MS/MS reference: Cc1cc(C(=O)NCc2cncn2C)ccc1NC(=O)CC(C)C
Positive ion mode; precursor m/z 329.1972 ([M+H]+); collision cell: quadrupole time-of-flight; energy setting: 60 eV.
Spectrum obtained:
**Intense (>30%)** 95.0608 [C5H7N2+], 106.0655 [C7H8N+], 134.0602 [C8H8NO+]
**Moderate (5-30%)** 77.0391 [C6H5+], 79.0545, 83.0609 [C4H7N2+]
**Faint (<5%)** 105.0576 [C7H7N+], 110.0720 [C5H8N3+]
CCS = 191.7
